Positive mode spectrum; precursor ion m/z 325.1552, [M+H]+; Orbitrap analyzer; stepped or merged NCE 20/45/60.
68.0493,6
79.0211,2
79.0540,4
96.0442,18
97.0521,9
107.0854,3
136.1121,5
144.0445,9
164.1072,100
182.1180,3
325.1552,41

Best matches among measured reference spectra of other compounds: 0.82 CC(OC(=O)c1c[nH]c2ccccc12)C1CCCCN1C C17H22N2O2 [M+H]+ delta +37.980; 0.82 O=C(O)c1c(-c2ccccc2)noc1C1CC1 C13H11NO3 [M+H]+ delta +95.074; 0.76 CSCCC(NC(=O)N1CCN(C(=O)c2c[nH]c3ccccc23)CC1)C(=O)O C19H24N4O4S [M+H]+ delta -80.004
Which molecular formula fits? C19H20N2O3
Formula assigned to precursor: C19H21N2O3+
What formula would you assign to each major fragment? 164.1072 C10H14NO+; 144.0445 C9H6NO+; 97.0521 C5H7NO+; 96.0442 C5H6NO+; 68.0493 C4H6N+
Library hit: dolasetron
Give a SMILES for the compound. O=C(OC1CC2CC3CC(C1)N2CC3=O)c1c[nH]c2ccccc12
